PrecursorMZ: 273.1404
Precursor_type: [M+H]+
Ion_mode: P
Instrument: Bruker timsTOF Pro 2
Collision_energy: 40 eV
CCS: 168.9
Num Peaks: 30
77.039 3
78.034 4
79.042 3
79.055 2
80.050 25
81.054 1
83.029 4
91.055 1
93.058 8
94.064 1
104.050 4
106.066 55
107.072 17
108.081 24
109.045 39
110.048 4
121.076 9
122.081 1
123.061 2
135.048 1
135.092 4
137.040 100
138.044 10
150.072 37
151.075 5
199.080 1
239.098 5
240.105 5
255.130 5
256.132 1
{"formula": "C16H17FN2O", "smiles": "c1cc(C(=O)N(C)C(C)c2cccnc2)cc(C)c1F"}
